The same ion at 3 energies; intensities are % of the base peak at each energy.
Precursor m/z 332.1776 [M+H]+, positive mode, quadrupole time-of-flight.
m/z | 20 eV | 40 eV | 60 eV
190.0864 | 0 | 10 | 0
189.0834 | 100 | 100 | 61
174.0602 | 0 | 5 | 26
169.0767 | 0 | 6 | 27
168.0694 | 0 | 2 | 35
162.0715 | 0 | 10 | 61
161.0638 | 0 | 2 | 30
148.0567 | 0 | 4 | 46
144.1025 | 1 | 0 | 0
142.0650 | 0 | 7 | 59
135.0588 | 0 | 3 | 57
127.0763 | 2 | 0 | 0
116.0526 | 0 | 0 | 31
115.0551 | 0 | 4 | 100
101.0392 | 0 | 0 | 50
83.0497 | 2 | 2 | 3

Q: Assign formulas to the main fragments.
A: 189.0834 C11H10FN2+, 174.0602 C10H7FN2+, 148.0567 C9H7FN+
Q: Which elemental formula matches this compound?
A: C18H22FN3O2
Q: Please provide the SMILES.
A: c1c(C(C)NC(=O)C2(COCC)CC2)ccc(-n2cccn2)c1F
